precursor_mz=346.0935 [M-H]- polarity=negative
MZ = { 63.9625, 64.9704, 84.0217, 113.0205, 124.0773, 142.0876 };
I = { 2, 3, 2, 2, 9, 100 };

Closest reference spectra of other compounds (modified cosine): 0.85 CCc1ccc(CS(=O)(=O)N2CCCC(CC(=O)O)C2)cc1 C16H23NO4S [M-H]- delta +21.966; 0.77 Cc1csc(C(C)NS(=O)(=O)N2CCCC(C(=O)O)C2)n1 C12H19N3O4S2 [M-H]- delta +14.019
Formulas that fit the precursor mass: C13H14ClN9O (-0.6 ppm), C15H19F2NO4S (+1.4 ppm), C18H18FNO3S (+4.7 ppm); 79 CHNOPSFCl formulas within 10 ppm
Which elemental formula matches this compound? C15H19F2NO4S
Formula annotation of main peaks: 142.0876 C7H12NO2-, 124.0773 C7H10NO-
SMILES: O=C(O)CC1CCCN(S(=O)(=O)CCc2c(F)cccc2F)C1
Instrument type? Bruker timsTOF Pro 2
Collision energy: 40 eV
Collision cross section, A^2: 173.7
